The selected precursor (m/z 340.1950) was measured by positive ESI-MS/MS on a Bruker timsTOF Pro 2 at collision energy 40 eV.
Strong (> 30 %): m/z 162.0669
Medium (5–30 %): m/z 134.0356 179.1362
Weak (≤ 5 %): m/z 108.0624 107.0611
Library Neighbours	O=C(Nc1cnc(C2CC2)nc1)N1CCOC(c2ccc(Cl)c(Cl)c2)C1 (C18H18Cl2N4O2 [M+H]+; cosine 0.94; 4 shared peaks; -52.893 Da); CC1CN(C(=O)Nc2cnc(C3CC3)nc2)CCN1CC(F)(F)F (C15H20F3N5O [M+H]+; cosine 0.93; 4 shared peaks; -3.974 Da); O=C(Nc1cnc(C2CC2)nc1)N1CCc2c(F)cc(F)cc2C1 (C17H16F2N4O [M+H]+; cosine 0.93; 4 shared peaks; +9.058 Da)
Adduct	[M+H]+
Neutral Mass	339.1871
Formula	C16H23F2N5O
Smiles	CCC1CN(C(=O)Nc2cnc(C3CC3)nc2)CCN1CC(F)F
Name	N-(2-cyclopropylpyrimidin-5-yl)-4-(2,2-difluoroethyl)-3-ethylpiperazine-1-carboxamide
